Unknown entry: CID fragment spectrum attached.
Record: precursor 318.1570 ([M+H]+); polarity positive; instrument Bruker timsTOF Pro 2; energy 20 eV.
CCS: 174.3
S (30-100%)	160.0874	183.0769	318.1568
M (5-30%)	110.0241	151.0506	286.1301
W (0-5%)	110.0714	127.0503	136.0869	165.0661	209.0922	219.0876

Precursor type [M+H]+; M(neutral) = 318.1570 - 1.0073 = 317.1497 Da.
Candidates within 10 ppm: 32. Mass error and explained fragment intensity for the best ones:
C8H25ClN7O2P +0.4 ppm, 82%
C15H19N5O3 +2.9 ppm, 100%
C13H21F2N5S +3.6 ppm, 75%
C9H20N9O2P +6.2 ppm, 100%
C10H17F2N9O -8.5 ppm, 99%
Coverage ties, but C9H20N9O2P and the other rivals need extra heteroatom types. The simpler C15H19N5O3 is right (+2.9 ppm; RDBE 9).
Fragment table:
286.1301 C14H16N5O2+, loss of methanol (CH4O)
209.0922 C10H13N2O3+, loss of C5H7N3
183.0769 C8H11N2O3+, loss of C7H9N3
165.0661 C8H9N2O2+, loss of C7H11N3O
160.0874 C9H10N3+, loss of C6H10N2O3
151.0506 C7H7N2O2+, loss of C8H13N3O
110.0241 C5H4NO2+, loss of C10H16N4O
Record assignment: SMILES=COC1CC(c2nc(C3CC3)n[nH]2)N(C(=O)c2ncoc2C)C1; formula=C15H19N5O3
